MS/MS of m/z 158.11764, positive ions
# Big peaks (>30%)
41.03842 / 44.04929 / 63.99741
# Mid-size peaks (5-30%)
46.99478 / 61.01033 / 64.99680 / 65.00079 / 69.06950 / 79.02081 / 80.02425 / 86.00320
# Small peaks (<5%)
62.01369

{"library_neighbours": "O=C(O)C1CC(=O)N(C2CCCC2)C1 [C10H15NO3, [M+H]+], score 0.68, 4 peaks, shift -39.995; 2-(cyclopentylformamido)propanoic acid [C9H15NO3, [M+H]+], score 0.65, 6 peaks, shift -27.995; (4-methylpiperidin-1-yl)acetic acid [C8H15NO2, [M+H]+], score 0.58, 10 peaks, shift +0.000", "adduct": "[M+H]+", "neutral_mass": "157.1103", "formula": "C8H15NO2", "fragments": "69.06950 C5H9+; 44.04929 C2H6N+; 41.03842 C3H5+", "rdbe": "2", "smiles": "CC(NC1CCCC1)C(=O)O", "instrument": "Orbitrap ID-X", "collision_energy": "NCE 60%"}
